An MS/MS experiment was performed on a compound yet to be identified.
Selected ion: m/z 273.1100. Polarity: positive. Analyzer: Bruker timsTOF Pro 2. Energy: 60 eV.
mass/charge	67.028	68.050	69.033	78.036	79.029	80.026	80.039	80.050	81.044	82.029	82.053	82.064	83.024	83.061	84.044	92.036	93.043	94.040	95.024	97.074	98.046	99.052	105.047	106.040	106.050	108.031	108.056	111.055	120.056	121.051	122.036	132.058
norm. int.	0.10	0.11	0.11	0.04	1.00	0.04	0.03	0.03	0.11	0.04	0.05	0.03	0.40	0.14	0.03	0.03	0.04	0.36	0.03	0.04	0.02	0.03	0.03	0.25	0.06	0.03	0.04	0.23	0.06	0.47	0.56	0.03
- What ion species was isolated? [M+H]+
- So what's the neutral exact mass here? 272.1022
- What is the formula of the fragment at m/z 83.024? C3H3N2O+
- Which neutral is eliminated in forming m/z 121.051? C7H8N2O2
- Give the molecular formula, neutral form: C12H12N6O2
- What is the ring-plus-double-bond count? 10
- Annotation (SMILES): n1ccnc(-c2noc(CCCc3nc(C)no3)n2)c1
